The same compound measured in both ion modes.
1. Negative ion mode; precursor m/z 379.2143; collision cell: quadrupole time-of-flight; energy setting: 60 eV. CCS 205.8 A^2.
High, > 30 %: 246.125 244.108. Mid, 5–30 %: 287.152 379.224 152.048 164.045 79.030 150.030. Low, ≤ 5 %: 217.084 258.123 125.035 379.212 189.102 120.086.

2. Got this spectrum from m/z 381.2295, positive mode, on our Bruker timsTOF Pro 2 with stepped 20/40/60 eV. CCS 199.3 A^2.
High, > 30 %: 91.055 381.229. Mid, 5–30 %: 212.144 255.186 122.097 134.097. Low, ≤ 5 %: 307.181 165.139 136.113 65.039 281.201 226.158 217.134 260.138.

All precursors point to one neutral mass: 380.2216 from 379.2143 as [M-H]-, 380.2222 from 381.2295 as [M+H]+.
FORMULA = C22H28N4O2
FRAGMENTS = from the [M-H]- precursor, 287.152 C15H19N4O2-, 246.125 C13H16N3O2-, 244.108 C13H14N3O2-, 164.045 C7H6N3O2-, 79.030 C4H3N2-
NAME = 6-{11-benzyl-8,11-diazatricyclo[4.3.3.0,1,6]dodecan-8-yl}-3-methyl-1,2,3,4-tetrahydropyrimidine-2,4-dione
SMILES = c1(=O)[nH]c(N2CC34CCCCC3(CN(Cc3ccccc3)C4)C2)cc(=O)n1C
